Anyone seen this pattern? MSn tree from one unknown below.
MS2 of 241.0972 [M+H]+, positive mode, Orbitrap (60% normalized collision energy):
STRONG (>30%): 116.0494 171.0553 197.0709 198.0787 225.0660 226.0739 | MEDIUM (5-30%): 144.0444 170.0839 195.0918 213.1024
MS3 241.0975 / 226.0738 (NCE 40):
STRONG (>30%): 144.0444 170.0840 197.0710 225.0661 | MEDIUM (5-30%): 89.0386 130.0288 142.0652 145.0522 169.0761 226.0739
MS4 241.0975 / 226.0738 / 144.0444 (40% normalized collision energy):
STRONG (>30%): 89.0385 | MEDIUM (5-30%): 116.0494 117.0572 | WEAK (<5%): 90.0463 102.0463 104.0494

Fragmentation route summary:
C14H13N2O2+, minus CH3 gives C13H10N2O2+
formula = C14H12N2O2
smiles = CC(C)c1nc2c([nH]1)C(=O)C(=O)c1ccccc1-2
